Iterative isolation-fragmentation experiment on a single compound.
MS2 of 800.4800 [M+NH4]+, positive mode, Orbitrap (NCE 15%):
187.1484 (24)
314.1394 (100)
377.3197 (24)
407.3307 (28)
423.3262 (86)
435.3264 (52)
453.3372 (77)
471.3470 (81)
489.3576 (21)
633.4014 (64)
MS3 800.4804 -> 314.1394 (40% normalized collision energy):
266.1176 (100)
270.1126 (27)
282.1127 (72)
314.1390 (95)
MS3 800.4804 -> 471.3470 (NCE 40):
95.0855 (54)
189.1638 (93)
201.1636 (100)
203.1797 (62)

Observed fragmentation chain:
C41H70NO14+ -(C11H23NO10)-> C30H47O4+
{"formula": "C41H66O14", "class": "Terpene glycosides", "np_class": "Terpenoids; Triterpenoids", "name": "3-Ara-28-Glc-Bayogenin", "smiles": "OC1CC2(C)C(CCC3(C)C2CC=C2C4CC(C)(C)CCC4(C(=O)OC4OC(CO)C(O)C(O)C4O)CCC23C)C(C)(CO)C1OC1OCC(O)C(O)C1O"}
